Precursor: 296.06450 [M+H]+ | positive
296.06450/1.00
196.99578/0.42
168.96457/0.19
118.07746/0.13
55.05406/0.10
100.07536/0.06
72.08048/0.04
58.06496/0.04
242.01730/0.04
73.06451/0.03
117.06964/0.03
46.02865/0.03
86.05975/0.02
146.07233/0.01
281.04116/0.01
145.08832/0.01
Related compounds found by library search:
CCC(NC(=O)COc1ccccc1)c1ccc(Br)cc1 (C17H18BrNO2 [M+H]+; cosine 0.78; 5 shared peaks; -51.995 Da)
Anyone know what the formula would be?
C14H18BrNO
Identify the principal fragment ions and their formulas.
196.99578 C9H10Br+, 118.07746 C9H10+, 55.05406 C4H7+
Structure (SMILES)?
CC1(C)COC(C(C)(C)c2ccc(Br)cc2)=N1
Instrument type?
Orbitrap ID-X
Collision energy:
NCE 20/45/60 merged
